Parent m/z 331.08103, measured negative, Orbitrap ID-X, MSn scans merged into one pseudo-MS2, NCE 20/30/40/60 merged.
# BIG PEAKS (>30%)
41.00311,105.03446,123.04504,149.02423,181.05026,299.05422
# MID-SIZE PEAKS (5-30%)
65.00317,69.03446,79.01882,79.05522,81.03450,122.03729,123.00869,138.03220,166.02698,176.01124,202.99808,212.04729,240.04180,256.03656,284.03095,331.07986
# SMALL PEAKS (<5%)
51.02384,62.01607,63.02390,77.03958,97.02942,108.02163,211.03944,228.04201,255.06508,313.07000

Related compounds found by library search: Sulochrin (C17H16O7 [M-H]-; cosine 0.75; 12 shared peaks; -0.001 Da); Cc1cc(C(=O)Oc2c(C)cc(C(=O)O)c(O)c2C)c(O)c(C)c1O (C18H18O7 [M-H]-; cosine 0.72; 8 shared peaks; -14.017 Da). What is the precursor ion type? [M-H]-. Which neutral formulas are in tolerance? C9H19F2N4O3PS (-0.1 ppm), C17H16O7 (-3.9 ppm), C12H20Cl2F2N2O2 (+4.0 ppm), C13H17F5O2S (+4.1 ppm); 45 CHNOPSFCl formulas within 5 ppm. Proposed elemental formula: C17H16O7. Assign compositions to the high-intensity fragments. 299.05422 C16H11O6-, 284.03095 C15H8O6-, 181.05026 C9H9O4-, 166.02698 C8H6O4-, 149.02423 C8H5O3-, 123.04504 C7H7O2-, 105.03446 C7H5O-, 41.00311 C2HO-. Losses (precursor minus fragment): CH4O (methanol) to 299.05422. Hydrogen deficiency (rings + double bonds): 10. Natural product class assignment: Polyketides > Aromatic polyketides > Benzophenones. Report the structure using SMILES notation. Cc1cc(O)c(C(=O)c2c(O)cc(OC)cc2C(=O)OC)c(O)c1. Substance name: Isosulochrin. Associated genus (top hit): Pestalotiopsis.
